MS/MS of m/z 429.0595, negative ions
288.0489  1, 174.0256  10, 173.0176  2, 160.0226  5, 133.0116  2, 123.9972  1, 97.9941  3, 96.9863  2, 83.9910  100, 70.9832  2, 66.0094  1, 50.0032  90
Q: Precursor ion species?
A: [M-H]-
Q: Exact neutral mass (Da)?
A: 430.0671
Q: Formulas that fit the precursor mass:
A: C21H14N6OS2 (-0.6 ppm), C13H16F2N2O12 (-0.8 ppm), C20H15F5O3S (+1.3 ppm), C16H22F3O4PS2 (+4.3 ppm), C16H24ClFO6S2 (-4.4 ppm); 168 CHNOPSFCl formulas within 5 ppm
Q: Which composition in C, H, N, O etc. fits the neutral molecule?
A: C21H14N6OS2
Q: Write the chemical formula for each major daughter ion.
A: 160.0226 C9H6NS-; 83.9910 C3H2NS-
Q: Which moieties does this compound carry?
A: benzene ring; pyrazole; thiazole
Q: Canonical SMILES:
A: O=c1c(N=Nc2nccs2)c(-c2ccccc2)[nH]n1-c1nc(-c2ccccc2)cs1
Q: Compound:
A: BTSA1
Q: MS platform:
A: Orbitrap ID-X
Q: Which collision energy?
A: NCE 60%
